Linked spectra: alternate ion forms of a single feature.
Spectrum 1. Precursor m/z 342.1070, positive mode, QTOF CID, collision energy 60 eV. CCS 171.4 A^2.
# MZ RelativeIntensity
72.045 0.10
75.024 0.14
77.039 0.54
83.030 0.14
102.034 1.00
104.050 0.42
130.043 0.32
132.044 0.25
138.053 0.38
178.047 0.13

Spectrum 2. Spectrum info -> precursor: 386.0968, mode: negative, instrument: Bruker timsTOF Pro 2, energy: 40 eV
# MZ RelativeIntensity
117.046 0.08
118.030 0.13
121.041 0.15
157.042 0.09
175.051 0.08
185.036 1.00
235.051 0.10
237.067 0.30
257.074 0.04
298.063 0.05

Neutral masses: 341.0997 from 342.1070 as [M+H]+; 341.0986 from 386.0968 as [M+HCOO]-.
Formula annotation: C15H14F3N3O3
Fragment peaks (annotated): from the [M+HCOO]- precursor, 237.067 C14H9N2O2-; 235.051 C14H7N2O2-; 185.036 C10H5N2O2-; 121.041 C6H5N2O-; 118.030 C7H4NO-
Best-matching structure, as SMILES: N#Cc1ccccc1OCC(=O)N1CC(C(N)=O)C(C(F)(F)F)C1
